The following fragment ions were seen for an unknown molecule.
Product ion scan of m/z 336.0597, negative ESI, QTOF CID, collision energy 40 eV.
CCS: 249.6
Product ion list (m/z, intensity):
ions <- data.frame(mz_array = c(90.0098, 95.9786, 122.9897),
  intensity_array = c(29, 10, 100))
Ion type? [M-H]-. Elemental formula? C13H15N5O2S2. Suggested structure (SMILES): CCc1nc(S(=O)(=O)Nc2ncc(C#N)s2)cn1CC1CC1.
